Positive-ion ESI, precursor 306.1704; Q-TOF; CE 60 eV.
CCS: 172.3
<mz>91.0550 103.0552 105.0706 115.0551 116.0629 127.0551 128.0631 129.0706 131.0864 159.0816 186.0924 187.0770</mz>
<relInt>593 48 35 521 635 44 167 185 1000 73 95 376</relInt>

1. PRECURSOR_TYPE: [M+H]+
2. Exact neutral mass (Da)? 305.1627
3. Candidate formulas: C17H23NO4 (+1.4 ppm), C11H24N5O3P (+4.7 ppm), C18H24FNS (+5.8 ppm); 18 CHNOPSFCl formulas within 10 ppm
4. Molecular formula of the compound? C17H23NO4
5. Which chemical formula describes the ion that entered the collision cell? C17H24NO4+
6. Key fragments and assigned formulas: 187.0770 C12H11O2+, 131.0864 C10H11+, 129.0706 C10H9+, 116.0629 C9H8+, 115.0551 C9H7+
7. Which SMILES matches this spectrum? COCC(COC)NC(=O)c1oc2c(C)ccc(C)c2c1C
